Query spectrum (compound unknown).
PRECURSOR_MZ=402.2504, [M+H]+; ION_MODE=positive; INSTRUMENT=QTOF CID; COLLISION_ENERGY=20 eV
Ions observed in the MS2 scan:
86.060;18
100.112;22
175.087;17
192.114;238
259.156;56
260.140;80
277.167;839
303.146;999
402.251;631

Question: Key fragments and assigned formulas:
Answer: 303.146 C15H19N4O3+; 277.167 C14H21N4O2+; 260.140 C14H18N3O2+; 259.156 C14H19N4O+; 192.114 C10H14N3O+
Question: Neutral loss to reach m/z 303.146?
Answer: C6H13N
Question: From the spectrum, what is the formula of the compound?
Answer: C21H31N5O3
Question: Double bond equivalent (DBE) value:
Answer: 9
Question: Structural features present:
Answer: amide; urea; pyridine; pyrrolidine
Question: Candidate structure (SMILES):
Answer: C1CCCCC1NC(=O)NCCCC(=O)NC1CCN(C(=O)c2ccccn2)C1
Question: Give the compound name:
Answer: 4-[(cyclohexylcarbamoyl)amino]-N-[1-(pyridine-2-carbonyl)pyrrolidin-3-yl]butanamide
